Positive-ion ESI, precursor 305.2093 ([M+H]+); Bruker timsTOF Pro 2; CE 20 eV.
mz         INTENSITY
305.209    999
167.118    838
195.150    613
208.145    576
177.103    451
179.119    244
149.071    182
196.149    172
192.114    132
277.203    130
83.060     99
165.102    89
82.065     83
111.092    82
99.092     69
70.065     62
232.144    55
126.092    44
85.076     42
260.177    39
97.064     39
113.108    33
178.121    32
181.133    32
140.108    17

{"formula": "C15H24N6O", "fragments": "208.145 C11H18N3O+, 179.119 C10H15N2O+, 177.103 C10H13N2O+, 167.118 C9H15N2O+, 149.071 C8H9N2O+", "smiles": "CCn1nncc1CNCC1CCCOC1c1nccn1C"}
